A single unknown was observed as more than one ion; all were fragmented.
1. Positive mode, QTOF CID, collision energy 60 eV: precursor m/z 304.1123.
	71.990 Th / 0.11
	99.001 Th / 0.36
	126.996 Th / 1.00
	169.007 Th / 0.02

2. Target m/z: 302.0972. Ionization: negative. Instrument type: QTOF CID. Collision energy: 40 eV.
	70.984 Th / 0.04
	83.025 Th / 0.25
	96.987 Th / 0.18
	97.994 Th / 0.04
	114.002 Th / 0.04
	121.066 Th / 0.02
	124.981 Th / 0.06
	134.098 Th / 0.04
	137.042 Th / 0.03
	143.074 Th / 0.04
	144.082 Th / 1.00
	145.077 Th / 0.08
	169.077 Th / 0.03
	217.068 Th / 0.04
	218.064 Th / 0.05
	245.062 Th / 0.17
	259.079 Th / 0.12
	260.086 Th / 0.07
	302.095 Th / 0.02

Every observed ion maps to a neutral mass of 303.1050 from 304.1123 as [M+H]+, 303.1045 from 302.0972 as [M-H]-.
{"formula": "C15H17N3O2S", "fragments": "from the [M+H]+ precursor, 126.996 C4H3N2OS+; 99.001 C3H3N2S+", "smiles": "CC(=O)Nc1nc(C(=O)N(C)c2cc(C)cc(C)c2)cs1"}
